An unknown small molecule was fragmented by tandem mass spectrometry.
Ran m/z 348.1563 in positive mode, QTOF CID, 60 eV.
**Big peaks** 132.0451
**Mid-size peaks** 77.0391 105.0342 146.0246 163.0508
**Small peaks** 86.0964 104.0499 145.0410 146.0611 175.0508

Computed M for [M+H]+: 348.1563 - 1.0073 = 347.1490
Only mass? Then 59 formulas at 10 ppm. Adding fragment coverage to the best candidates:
C17H21N3O5 +2.6 ppm, 100%
C15H18FN7O2 -4.5 ppm, 100%
C16H22N5O2P -6.0 ppm, 100%
Equal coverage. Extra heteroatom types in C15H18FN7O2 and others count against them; C17H21N3O5 stands (+2.6 ppm, RDBE 9).
Going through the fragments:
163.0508 C8H7N2O2+, loss of C9H15NO3
146.0246 C8H4NO2+, loss of C9H18N2O3
77.0391 C6H5+, loss of C11H17N3O5; phenyl
All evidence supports C17H21N3O5 with the connectivity c1ccc2c(c1)c(=O)[nH]c(=O)n2CCC(=O)NC(CCCC)C(=O)O.
